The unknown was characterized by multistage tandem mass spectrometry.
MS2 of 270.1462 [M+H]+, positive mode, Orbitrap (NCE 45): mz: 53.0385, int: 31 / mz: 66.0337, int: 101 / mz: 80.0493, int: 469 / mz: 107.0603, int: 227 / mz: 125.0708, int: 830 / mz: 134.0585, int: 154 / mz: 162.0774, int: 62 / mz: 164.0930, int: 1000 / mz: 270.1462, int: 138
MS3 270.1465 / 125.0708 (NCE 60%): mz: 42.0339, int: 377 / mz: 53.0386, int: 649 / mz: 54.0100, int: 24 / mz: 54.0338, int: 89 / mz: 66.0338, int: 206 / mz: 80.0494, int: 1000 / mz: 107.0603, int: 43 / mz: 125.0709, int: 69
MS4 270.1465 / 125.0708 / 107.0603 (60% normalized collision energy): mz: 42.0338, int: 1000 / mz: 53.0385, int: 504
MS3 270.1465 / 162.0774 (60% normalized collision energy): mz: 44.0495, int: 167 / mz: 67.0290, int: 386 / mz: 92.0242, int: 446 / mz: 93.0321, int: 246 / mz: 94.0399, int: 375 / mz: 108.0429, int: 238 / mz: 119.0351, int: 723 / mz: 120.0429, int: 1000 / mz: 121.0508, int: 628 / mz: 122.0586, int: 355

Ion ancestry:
C13H16N7+, minus C6H8N2 gives C7H8N5+
- What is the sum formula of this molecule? C13H15N7
- Tentative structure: Cc1cnc(Cn2cnc3c(N(C)C)ncnc32)cn1
